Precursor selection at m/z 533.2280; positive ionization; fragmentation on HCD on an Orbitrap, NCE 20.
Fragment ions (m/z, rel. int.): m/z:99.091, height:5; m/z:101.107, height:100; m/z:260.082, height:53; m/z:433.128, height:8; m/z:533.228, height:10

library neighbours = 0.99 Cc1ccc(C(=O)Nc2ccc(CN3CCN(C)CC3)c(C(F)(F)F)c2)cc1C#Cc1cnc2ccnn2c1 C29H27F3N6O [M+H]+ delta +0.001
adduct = [M+H]+
formula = C29H27F3N6O
class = Anilides
smiles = Cc1ccc(C(=O)Nc2ccc(CN3CCN(C)CC3)c(C(F)(F)F)c2)cc1C#Cc1cnc2cccnn12
name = Ponatinib
